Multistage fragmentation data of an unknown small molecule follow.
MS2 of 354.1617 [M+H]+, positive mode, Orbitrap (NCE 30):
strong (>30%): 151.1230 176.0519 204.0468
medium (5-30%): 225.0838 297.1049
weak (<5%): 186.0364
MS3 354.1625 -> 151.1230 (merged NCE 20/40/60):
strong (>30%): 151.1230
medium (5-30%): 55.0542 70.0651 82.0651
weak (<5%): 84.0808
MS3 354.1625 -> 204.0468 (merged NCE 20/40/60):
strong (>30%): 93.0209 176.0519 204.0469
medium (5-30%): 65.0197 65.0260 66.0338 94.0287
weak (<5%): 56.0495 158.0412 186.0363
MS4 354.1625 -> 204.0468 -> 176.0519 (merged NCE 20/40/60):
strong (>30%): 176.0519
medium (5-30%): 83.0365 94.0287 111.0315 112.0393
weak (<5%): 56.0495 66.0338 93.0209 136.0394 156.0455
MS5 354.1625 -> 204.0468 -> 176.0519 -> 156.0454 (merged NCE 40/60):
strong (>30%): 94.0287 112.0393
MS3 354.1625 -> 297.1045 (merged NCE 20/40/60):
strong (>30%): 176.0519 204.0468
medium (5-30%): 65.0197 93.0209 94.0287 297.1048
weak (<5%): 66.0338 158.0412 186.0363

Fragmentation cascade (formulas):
C17H22F2N3O3+ -(C8H7F2NO3)-> C9H15N2+
C17H22F2N3O3+ -(C3H7N)-> C14H15F2N2O3+
Identify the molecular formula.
C17H21F2N3O3
Proposed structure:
O=C(NC1CC1)C1CCCN(C(=O)c2cccc(OCC(F)F)n2)C1
